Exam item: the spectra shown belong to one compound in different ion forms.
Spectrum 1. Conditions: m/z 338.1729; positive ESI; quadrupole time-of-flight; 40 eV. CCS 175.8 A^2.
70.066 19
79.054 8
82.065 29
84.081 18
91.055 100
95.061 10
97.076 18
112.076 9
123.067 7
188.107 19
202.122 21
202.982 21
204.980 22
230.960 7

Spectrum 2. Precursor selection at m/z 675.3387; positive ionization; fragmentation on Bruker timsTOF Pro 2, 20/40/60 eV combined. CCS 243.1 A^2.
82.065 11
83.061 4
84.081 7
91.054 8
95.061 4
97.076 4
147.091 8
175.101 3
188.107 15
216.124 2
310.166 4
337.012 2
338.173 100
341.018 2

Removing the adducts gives 337.1656 from 338.1729 as [M+H]+, 337.1657 from 675.3387 as [2M+H]+.
formula: C17H19N7O
fragments: from the [M+H]+ precursor, 202.122 C13H16NO+, 188.107 C12H14NO+, 91.055 C7H7+, 82.065 C5H8N+, 70.066 C4H8N+
smiles: O=C(Cc1ccccc1)N1CCC(CNc2ccc3nnnn3n2)C1
